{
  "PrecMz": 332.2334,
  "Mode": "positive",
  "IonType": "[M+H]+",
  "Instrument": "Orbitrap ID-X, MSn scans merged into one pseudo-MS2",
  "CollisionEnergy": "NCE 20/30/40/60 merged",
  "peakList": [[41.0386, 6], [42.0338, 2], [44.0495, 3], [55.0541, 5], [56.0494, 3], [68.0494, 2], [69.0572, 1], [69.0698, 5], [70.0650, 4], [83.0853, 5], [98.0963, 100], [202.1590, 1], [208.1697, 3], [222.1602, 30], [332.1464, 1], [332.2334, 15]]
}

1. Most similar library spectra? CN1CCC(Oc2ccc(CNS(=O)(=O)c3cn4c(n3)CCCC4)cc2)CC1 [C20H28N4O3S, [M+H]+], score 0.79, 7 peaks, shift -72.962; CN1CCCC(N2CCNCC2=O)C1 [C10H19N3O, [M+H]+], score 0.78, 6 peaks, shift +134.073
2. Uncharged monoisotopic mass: 331.2260
3. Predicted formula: C19H29N3O2
4. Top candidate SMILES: Cc1ncn(CC2CCN(C(=O)CC3CCCC3)CC2)c(=O)c1C
5. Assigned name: 3-{[1-(2-cyclopentylacetyl)piperidin-4-yl]methyl}-5,6-dimethyl-3,4-dihydropyrimidin-4-one
